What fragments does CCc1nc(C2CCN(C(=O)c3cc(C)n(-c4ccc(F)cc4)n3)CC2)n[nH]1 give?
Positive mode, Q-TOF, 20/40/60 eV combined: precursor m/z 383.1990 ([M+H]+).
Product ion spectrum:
{"peak_list": {"203.0624": [100, "C11H8FN2O+"], "383.1998": [58, "C20H24FN6O+"], "160.0439": [18, "C9H5FN2+"], "134.0407": 7, "148.0563": 4}}
